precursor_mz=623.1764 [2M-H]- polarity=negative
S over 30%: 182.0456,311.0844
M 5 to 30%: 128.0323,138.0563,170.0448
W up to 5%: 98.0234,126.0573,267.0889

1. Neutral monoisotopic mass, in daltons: 312.0922
2. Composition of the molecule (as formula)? C14H14F2N2O4
3. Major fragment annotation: 311.0844 C14H13F2N2O4-, 182.0456 C8H8NO4-, 170.0448 C7H8NO4-, 138.0563 C7H8NO2-, 128.0323 C6H4F2N-
4. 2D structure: c1(F)cc(F)ccc1N1CC(C(=O)NC(C)C(=O)O)CC1=O
5. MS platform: Bruker timsTOF Pro 2
6. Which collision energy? 40 eV
7. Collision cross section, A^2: 237.9
